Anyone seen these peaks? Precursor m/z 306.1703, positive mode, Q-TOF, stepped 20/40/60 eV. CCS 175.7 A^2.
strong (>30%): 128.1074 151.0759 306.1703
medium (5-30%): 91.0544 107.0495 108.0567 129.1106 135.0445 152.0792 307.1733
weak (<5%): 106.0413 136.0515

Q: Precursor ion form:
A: [M+H]+
Q: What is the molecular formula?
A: C17H23NO4
Q: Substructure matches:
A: amide; methoxy; benzene ring; morpholine
Q: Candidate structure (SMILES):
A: COc1ccc(CC(=O)N2CCOC3CCCC32)cc1OC
Q: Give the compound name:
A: 2-(3,4-dimethoxyphenyl)-1-{octahydrocyclopenta[b][1,4]oxazin-4-yl}ethan-1-one
